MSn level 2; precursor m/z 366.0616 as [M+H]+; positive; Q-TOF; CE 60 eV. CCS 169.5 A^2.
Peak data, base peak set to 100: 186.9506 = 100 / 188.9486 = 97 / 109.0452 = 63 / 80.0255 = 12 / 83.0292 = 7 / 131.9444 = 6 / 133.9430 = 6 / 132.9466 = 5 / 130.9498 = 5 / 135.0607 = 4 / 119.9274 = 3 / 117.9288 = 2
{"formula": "C16H17BrFN3O", "smiles": "Cc1n[nH]c(C(=O)NC2(Cc3cccc(F)c3)CCC2)c1Br"}
